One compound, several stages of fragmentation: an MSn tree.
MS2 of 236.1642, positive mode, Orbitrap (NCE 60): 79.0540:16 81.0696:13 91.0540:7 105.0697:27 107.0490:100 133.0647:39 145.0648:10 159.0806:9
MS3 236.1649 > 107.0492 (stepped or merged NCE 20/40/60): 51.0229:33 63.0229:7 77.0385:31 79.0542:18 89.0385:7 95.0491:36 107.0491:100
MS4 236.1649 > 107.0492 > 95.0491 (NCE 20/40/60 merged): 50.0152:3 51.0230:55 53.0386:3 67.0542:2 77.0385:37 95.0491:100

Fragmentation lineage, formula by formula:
C14H22NO2+ -(C7H15NO)-> C7H7O+ -(C)-> C6H7O+
Q: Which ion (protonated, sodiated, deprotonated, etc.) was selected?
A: [M+H]+
Q: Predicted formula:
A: C14H21NO2
Q: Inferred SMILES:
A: NCC(c1ccc(O)cc1)C1(O)CCCCC1
